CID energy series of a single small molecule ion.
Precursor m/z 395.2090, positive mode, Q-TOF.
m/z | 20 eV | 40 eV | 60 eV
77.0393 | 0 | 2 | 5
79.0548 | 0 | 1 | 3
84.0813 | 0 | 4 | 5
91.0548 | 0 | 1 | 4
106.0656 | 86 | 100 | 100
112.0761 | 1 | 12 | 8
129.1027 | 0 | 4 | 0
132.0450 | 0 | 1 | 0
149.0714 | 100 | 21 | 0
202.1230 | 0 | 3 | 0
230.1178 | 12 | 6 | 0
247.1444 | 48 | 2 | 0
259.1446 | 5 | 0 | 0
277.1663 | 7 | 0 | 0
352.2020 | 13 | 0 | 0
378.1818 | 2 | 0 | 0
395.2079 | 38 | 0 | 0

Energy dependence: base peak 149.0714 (C8H9N2O+) at low CE -> 106.0656 (C7H8N+) at high CE.
Adduct	[M+H]+
Formula	C22H26N4O3
Smiles	NC(=O)Nc1ccc(CNC(=O)C2CCCN(C(=O)Cc3ccccc3)C2)cc1
